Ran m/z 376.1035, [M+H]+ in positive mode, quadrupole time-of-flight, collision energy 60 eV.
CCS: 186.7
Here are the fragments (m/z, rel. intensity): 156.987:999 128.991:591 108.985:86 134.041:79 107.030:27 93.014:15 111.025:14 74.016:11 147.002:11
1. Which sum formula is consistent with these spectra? C19H16ClF2N3O
2. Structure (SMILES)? C1CN(Cc2ccc(F)cc2C#N)CCN1C(=O)c1ccc(F)cc1Cl
